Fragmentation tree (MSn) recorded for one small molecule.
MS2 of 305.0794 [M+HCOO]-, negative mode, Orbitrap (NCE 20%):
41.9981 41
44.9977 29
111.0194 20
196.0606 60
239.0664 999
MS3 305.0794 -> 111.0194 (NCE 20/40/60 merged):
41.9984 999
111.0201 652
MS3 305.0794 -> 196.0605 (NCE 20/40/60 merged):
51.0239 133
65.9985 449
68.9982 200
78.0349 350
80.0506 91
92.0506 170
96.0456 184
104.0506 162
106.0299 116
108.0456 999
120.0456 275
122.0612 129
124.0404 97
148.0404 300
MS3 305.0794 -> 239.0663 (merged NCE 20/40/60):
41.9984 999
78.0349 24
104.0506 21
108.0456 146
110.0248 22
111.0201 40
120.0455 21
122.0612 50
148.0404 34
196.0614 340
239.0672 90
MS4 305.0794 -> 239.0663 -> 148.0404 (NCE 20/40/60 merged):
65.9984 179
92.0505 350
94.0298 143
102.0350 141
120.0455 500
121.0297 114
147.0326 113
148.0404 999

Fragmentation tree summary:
C11H14FN2O7- -(C7H11FO5)-> C4H3N2O2-
C11H14FN2O7- -(C2H4FNO3)-> C9H10NO4-
C11H14FN2O7- -(CH3FO2)-> C10H11N2O5-
Which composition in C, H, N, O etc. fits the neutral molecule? C10H13FN2O5
Superclass/class: Pyrimidine nucleosides / Pyrimidine 2-deoxyribonucleosides
Predicted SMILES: CC1(F)C(O)C(CO)OC1n1ccc(=O)[nH]c1=O
